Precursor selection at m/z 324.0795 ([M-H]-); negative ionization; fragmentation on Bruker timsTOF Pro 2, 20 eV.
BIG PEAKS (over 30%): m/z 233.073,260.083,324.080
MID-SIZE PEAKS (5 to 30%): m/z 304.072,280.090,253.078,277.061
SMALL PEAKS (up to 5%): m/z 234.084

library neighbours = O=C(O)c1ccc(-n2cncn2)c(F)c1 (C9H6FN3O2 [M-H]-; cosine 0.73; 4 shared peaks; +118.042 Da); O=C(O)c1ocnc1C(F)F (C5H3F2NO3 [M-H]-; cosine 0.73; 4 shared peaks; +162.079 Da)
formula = C17H12FN3O3
groups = carboxylic acid, amide, benzene ring, pyrazole, aryl fluoride
smiles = O=C(O)c1ccc(F)c(NC(=O)c2cccc(-n3cccn3)c2)c1
name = 4-fluoro-3-[3-(1H-pyrazol-1-yl)benzamido]benzoic acid
